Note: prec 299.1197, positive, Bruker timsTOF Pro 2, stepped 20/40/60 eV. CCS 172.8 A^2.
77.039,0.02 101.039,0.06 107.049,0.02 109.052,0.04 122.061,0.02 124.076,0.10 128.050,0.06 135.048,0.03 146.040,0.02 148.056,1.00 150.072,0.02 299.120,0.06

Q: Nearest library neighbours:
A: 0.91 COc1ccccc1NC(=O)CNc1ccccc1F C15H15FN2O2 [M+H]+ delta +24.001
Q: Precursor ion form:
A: [M+H]+
Q: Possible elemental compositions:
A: C17H15FN2O2 (+2.2 ppm), C9H22N4O3S2 (-3.0 ppm), C12H13F3N6 (-9.9 ppm); 36 CHNOPSFCl formulas within 10 ppm
Q: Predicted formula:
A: C17H15FN2O2
Q: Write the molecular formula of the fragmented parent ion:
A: C17H16FN2O2+
Q: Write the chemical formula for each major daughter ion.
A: 148.056 C9H7FN+, 124.076 C7H10NO+, 101.039 C8H5+
Q: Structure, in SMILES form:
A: Cc1ccc(NC(=O)Cc2c[nH]c3cc(F)ccc23)cc1O
